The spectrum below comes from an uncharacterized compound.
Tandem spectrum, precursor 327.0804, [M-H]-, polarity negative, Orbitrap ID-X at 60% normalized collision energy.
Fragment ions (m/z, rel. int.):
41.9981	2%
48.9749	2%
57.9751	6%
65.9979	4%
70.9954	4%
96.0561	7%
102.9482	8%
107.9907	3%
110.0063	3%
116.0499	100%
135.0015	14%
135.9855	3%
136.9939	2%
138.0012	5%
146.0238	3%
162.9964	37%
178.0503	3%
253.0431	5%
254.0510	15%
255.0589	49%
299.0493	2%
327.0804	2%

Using [M-H]-, the arithmetic 327.0804 + 1.0073 gives 328.0877 Da for M.
41 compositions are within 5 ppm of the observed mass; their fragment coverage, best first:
C11H17N6O2PS +1.7 ppm, 95%
C12H17ClN6OS +1.1 ppm, 94%
C17H16N2O3S -1.5 ppm, 93%
C8H18FN6O3PS -1.8 ppm, 82%
C10H13FN8O2S +3.2 ppm, 73%
Fragment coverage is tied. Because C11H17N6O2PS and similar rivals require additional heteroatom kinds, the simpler C17H16N2O3S is chosen (-1.5 ppm; RDBE 11).
Diagnostic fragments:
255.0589 C14H11N2OS-, loss of C3H4O2
254.0510 C14H10N2OS-, loss of C3H5O2
253.0431 C14H9N2OS-, loss of C3H6O2 (methyl acetate or propionic acid)
162.9964 C7H3N2OS-, loss of C10H12O2
135.0015 C6H3N2S-, loss of C11H12O3
Each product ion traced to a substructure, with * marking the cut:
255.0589 *c1sc2nc(Cc3ccccc3)[nH]c(=O)c2c1C
254.0510 *c1sc2nc(Cc3ccccc3)[nH]c(=O)c2c1C
253.0431 *c1sc2nc(Cc3ccccc3)[nH]c(=O)c2c1C
162.9964 *c1nc2sc(*)c(C)c2c(=O)[nH]1
ID: CCOC(=O)c1sc2nc(Cc3ccccc3)[nH]c(=O)c2c1C  FORMULA: C17H16N2O3S
